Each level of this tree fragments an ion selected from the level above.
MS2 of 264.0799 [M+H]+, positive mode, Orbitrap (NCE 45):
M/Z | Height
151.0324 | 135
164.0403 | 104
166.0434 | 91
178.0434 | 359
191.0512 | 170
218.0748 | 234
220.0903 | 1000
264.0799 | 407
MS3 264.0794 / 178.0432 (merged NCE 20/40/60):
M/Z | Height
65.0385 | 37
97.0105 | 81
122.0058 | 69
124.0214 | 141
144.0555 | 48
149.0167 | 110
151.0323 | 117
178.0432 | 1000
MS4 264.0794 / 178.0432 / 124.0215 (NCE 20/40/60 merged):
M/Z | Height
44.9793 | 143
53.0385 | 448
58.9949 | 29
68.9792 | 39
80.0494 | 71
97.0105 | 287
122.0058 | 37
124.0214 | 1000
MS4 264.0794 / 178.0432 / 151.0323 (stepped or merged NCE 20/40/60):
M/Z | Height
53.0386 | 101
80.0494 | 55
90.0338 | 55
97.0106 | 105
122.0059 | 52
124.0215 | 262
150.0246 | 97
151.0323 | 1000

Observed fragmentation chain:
C12H14N3O2S+, minus C4H6O2 gives C8H8N3S+, minus C2H2N2 gives C6H6NS+
C12H14N3O2S+, minus C4H6O2 gives C8H8N3S+, minus CHN gives C7H7N2S+
FORMULA	C12H13N3O2S
SMILES	Cc1cc2c(N3CCCC3C(=O)O)ncnc2s1
